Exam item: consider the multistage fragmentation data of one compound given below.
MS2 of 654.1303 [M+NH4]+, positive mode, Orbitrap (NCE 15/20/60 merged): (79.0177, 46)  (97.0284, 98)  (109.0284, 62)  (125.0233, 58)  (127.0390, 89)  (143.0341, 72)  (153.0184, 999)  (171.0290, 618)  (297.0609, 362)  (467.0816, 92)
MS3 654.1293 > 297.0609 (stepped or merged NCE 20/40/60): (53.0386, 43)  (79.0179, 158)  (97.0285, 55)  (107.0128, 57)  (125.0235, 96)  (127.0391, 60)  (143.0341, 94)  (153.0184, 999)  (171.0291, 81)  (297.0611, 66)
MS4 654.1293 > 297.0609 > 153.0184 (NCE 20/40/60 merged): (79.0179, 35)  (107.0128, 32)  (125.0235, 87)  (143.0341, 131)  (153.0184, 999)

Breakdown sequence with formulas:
C27H28NO18+ -(C14H15NO10)-> C13H13O8+ -(C6H8O4)-> C7H5O4+
1. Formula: C27H24O18
2. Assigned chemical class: Phenylpropanoids and polyketides > Tannins
3. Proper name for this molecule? 1,3,6-Tris-o-(3,4,5-trihydroxybenzoyl)hexopyranose
4. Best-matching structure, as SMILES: O=C(OCC1OC(OC(=O)c2cc(O)c(O)c(O)c2)C(O)C(OC(=O)c2cc(O)c(O)c(O)c2)C1O)c1cc(O)c(O)c(O)c1
